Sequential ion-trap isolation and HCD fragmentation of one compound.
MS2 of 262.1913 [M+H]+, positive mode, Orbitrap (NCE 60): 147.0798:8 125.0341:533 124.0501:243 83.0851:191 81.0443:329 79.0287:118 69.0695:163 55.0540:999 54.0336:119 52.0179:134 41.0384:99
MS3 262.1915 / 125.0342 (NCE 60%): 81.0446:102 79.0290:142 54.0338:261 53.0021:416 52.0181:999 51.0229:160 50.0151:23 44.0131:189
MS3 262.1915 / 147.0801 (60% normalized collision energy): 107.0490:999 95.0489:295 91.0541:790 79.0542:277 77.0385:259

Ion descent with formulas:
C15H24N3O+, minus C5H13N3 gives C10H11O+
{"formula": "C15H23N3O", "smiles": "c1ccc(C(=O)NC(C)CCC2CCCCC2)nn1"}
